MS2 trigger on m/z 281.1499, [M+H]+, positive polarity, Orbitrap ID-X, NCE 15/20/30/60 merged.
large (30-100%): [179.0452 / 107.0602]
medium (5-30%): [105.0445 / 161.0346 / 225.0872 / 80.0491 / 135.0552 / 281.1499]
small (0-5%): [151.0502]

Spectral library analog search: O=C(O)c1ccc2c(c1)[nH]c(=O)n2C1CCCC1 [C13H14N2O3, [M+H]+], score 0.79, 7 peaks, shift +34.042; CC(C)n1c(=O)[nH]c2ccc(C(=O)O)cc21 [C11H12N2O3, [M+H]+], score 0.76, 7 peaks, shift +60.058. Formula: C14H20N2O4. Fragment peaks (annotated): 225.0872 C10H13N2O4+; 179.0452 C8H7N2O3+; 161.0346 C8H5N2O2+; 107.0602 C6H7N2+; 105.0445 C6H5N2+. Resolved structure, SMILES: CCOC(=O)C(NC(=O)OC(C)(C)C)c1ccncc1.
